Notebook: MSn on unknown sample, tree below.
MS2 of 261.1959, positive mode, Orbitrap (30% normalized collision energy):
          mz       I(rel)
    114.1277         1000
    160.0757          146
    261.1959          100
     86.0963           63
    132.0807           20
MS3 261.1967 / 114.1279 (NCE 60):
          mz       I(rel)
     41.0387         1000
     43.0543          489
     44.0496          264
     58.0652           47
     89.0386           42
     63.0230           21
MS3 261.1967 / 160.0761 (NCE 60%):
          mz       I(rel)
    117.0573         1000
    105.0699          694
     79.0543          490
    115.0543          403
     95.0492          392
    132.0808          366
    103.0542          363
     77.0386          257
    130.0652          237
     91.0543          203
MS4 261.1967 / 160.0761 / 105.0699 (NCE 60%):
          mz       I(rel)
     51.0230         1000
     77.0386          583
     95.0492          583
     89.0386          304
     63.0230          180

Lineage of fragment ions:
C16H25N2O+, minus C9H9NO gives C7H16N+
C16H25N2O+, minus C6H15N gives C10H10NO+, minus C2HNO gives C8H9+
{"adduct": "[M+H]+", "formula": "C16H24N2O", "name": "ropinirole", "smiles": "CCCN(CCC)CCc1cccc2c1CC(=O)N2"}
